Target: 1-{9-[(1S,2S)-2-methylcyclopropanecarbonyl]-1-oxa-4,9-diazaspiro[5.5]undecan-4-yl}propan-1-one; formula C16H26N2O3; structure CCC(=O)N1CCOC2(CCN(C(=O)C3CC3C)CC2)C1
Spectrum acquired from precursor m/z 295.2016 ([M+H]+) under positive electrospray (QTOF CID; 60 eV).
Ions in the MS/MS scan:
s [over 30%] | 83.0497; 96.0812; 128.1075
m [5 to 30%] | 77.0392; 79.0546; 80.0500; 81.0581; 82.0657; 84.0813; 94.0658; 98.0968; 101.0604; 140.1073
w [up to 5%] | 68.0507; 95.0731; 100.0759; 108.0812; 110.0973; 112.0761; 126.0924
